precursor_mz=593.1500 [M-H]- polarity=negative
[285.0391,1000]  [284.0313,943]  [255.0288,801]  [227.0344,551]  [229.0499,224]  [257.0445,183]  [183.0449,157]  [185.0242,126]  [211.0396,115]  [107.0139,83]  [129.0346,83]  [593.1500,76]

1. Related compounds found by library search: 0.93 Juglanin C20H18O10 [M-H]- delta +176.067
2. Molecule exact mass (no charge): 594.1585
3. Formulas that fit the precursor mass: C31H32FN2O3PS2 (-0.5 ppm), C21H40Cl2F3O7PS (+1.9 ppm), C27H30O15 (-2.0 ppm), C23H25F2N8O7P (+3.5 ppm), C19H28FN8O11P (-4.4 ppm); 448 CHNOPSFCl formulas within 5 ppm
4. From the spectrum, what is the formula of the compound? C27H30O15
5. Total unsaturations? 13
6. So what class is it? Flavonoids / Flavonoid glycosides
7. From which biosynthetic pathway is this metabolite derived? Shikimates and Phenylpropanoids / Flavonoids
8. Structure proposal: CC1OC(OC2C(O)C(CO)OC(Oc3c(-c4ccc(O)cc4)oc4cc(O)cc(O)c4c3=O)C2O)C(O)C(O)C1O
9. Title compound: 3''-O-L-Rhamnopyranosylastragalin
10. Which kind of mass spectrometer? Orbitrap ID-X, MSn scans merged into one pseudo-MS2
11. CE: merged NCE 20/40/45/60
